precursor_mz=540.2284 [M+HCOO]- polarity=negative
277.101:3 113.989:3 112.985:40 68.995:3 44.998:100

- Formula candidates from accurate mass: C26H33N5O3S (-0.4 ppm), C16H39FN5O7PS (+2.0 ppm), C18H37F3N3O7P (-3.9 ppm); 107 CHNOPSFCl formulas within 5 ppm
- MolecularFormula: C26H33N5O3S
- Functional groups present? amide; sulfonamide; benzene ring; pyridine; indole; piperidine; piperazine
- Proposed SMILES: CC1CCN(S(=O)(=O)c2ccc3c(ccn3CCC(=O)N3CCN(c4ccccn4)CC3)c2)CC1
- Identify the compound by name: 3-{5-[(4-METHYLPIPERIDIN-1-YL)SULFONYL]-1H-INDOL-1-YL}-1-[4-(PYRIDIN-2-YL)PIPERAZIN-1-YL]PROPAN-1-ONE
- MS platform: Orbitrap ID-X
- Collision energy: NCE 20%
